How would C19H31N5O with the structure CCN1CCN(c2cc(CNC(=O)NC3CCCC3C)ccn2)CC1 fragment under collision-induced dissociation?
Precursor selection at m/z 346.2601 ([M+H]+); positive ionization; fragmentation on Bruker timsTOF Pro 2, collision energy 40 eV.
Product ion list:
DOMINANT (> 30 %): 176.082 [C9H10N3O+]
INTERMEDIATE (5–30 %): 202.098 [C11H12N3O+],275.187 [C15H23N4O+]
MINOR (≤ 5 %): 150.103 [C8H12N3+],204.114 [C11H14N3O+]
